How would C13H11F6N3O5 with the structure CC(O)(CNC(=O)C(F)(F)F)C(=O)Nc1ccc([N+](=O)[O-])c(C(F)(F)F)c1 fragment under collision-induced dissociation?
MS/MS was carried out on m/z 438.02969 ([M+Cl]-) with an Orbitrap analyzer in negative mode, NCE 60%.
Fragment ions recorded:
DOMINANT, >30%	205.02222
INTERMEDIATE, 5-30%	175.02451	98.02433 [C4H4NO2-]	126.01922 [C5H4NO3-]	206.00630
MINOR, <5%	68.99533 [CF3-]	70.02940 [C3H4NO-]	50.00321 [C3N-]	65.99809 [C3NO-]
